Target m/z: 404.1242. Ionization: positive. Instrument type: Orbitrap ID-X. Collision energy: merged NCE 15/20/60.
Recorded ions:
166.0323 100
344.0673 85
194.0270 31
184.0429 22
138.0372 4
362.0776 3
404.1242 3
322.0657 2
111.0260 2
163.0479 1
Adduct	[M+H]+
Formula	C17H20F3N3O3S
Smiles	Cc1sc(NC(=O)Cn2nc(C(F)(F)F)cc2C)c(C(=O)OC(C)C)c1C
